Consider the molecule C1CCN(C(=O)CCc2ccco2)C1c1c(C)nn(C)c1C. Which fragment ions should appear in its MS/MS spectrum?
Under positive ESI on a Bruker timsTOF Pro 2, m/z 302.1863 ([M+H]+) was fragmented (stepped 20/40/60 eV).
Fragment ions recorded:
high (over 30%)	70.066 [C4H8N+]	302.187 [C17H24N3O2+]	163.123 [C10H15N2+]
mid (5 to 30%)	81.034 [C5H5O+]	192.102 [C11H14NO2+]	180.150 [C10H18N3+]	111.092 [C6H11N2+]	147.092 [C9H11N2+]	123.092 [C7H11N2+]	137.108 [C8H13N2+]	148.099 [C9H12N2+]	95.050 [C6H7O+]
Collision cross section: 169.3
